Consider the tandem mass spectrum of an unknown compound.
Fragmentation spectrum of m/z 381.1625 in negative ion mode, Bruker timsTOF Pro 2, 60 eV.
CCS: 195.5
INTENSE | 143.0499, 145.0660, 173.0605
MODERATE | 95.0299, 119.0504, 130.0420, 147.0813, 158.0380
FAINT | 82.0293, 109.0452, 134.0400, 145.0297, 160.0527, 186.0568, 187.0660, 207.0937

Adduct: [M-H]-
Formula: C22H23FN2O3
Name: 1-[(3-fluorophenyl)methyl]-4-(5-hydroxy-1,2,3,4-tetrahydronaphthalene-1-carbonyl)piperazin-2-one
Smiles: O=C1CN(C(=O)C2CCCc3c(O)cccc32)CCN1Cc1cccc(F)c1
